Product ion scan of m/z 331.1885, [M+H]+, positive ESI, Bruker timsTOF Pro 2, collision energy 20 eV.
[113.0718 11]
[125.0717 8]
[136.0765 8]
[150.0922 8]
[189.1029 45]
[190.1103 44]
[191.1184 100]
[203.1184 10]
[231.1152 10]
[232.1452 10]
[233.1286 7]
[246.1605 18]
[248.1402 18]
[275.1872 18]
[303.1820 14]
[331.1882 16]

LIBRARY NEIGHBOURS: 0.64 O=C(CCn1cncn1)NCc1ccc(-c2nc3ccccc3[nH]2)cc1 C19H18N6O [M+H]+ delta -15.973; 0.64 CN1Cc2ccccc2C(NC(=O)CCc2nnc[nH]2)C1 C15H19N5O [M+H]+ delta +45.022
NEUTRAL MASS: 330.1804
FORMULA: C16H22N6O2
FRAGMENTS: 191.1184 C11H15N2O+; 190.1103 C9H12N5+; 189.1029 C11H13N2O+
SMILES: CCc1nnnn1CC(=O)N1CCN(c2ccccc2OC)CC1
NAME: 2-(5-ethyl-1H-1,2,3,4-tetrazol-1-yl)-1-[4-(2-methoxyphenyl)piperazin-1-yl]ethan-1-one
